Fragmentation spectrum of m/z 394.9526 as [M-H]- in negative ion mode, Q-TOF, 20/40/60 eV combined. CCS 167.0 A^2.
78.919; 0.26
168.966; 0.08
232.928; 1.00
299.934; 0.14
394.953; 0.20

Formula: C12H11BrF2N2O4S
Fragments: 232.928 C7H6BrO2S-; 168.966 C7H6Br-; 78.919 Br-
Rdbe: 7
Groups: sulfonamide, benzene ring, aryl bromide
Smiles: c1cc(C)c(S(=O)(=O)Nc2c(OC(F)F)noc2C)cc1Br
